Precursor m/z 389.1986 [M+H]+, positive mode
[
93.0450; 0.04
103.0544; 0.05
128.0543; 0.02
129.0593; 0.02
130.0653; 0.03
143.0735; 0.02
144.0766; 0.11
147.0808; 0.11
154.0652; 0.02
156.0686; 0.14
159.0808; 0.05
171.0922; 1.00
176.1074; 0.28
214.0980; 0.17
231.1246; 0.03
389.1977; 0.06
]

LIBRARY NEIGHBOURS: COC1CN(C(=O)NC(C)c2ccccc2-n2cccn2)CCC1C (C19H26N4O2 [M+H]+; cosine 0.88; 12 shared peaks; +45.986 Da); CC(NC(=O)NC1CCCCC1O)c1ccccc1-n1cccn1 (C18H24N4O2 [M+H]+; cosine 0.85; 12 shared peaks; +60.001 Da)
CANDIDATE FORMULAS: C23H24N4O2 (+3.6 ppm), C14H30ClFN4O5 (+6.3 ppm), C20H30F2O3S (+7.6 ppm), C17H35Cl2FN2S (+8.0 ppm); 89 CHNOPSFCl formulas within 10 ppm
FORMULA: C23H24N4O2
FRAGMENTS: 214.0980 C12H12N3O+; 176.1074 C11H14NO+; 171.0922 C11H11N2+; 159.0808 C11H11O+; 156.0686 C10H8N2+; 147.0808 C10H11O+; 103.0544 C8H7+; 93.0450 C5H5N2+
SMILES: CC(NC(=O)N1CC=C(c2ccc(O)cc2)CC1)c1ccccc1-n1cccn1
NAME: 4-(4-hydroxyphenyl)-N-{1-[2-(1H-pyrazol-1-yl)phenyl]ethyl}-1,2,3,6-tetrahydropyridine-1-carboxamide
INSTRUMENT: Bruker timsTOF Pro 2
COLLISION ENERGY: stepped 20/40/60 eV
CCS: 203.2
